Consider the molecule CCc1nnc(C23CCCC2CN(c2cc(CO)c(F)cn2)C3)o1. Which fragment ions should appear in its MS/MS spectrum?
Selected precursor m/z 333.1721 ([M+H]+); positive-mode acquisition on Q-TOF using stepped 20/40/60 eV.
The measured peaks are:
333.173  100 [C17H22FN4O2+] | 179.119  17 | 155.062  15 [C7H8FN2O+] | 81.071  7 [C6H9+] | 235.125  7 [C13H16FN2O+] | 169.078  7 [C8H10FN2O+] | 126.035  6 [C6H5FNO+] | 217.114  5 [C13H14FN2+] | 109.065  4 | 79.055  3 | 260.120  3 | 77.040  3 | 143.062  3 [C6H8FN2O+] | 233.108  3 [C13H14FN2O+] | 125.072  2 | 108.082  2 | 91.055  2 | 315.162  2 [C17H20FN4O+] | 193.078  2 [C10H10FN2O+]
CCS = 178.4
